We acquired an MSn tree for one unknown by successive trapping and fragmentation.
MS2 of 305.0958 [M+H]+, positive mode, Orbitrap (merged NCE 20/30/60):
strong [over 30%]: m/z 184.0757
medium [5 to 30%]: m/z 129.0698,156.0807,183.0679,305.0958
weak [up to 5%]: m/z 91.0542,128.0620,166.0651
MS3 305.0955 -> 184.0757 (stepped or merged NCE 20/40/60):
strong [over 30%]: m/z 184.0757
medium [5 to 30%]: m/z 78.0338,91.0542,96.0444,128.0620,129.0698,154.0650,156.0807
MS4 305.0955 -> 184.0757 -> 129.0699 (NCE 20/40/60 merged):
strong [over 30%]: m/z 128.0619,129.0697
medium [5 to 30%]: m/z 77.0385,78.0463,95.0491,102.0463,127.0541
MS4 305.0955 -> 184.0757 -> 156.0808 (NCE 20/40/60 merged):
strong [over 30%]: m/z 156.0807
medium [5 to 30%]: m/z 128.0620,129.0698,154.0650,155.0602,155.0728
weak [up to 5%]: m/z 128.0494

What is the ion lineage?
C15H17N2O3S+ -(C3H7NO2S)-> C12H10NO+ -(C2HNO)-> C10H9+
C15H17N2O3S+ -(C3H7NO2S)-> C12H10NO+ -(CO)-> C11H10N+
Molecular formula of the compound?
C15H16N2O3S
Compound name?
N-[(2-PHENOXYPYRIDIN-3-YL)METHYL]CYCLOPROPANESULFONAMIDE
Structure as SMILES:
O=S(=O)(NCc1cccnc1Oc1ccccc1)C1CC1
